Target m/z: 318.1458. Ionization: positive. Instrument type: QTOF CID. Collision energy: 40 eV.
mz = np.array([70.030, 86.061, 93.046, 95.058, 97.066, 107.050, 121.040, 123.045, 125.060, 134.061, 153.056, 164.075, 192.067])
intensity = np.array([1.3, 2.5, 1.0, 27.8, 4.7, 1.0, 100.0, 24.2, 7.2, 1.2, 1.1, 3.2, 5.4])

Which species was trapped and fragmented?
[M+H]+
Best-fit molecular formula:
C16H19N3O4
Which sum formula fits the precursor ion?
C16H20N3O4+
Which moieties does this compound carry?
methoxy; urea; pyridine; morpholine; furan
Assigned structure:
COCc1ccc(C2COCCN2C(=O)Nc2ccncc2)o1
Record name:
3-[5-(methoxymethyl)furan-2-yl]-N-(pyridin-4-yl)morpholine-4-carboxamide
